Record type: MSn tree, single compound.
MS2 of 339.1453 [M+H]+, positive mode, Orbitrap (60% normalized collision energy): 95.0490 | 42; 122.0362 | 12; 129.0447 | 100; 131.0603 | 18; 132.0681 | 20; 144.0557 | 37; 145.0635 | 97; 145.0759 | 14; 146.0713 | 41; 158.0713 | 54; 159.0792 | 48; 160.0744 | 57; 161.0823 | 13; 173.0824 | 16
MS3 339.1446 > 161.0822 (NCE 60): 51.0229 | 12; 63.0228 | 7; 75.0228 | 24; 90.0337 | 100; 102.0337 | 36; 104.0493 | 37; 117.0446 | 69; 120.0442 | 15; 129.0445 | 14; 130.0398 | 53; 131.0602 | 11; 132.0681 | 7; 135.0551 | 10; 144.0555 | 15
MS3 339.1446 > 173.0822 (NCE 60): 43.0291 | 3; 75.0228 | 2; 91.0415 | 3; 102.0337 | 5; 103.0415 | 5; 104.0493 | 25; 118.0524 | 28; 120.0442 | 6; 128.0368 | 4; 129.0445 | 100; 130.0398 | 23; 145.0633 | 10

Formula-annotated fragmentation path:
C18H19N4O3+ -(C10H10O3)-> C8H9N4+
C18H19N4O3+ -(C9H10O3)-> C9H9N4+
So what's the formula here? C18H18N4O3. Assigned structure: c1cccc(OCC)c1OCC(=O)NN=C1N=C(N)c2ccccc21.
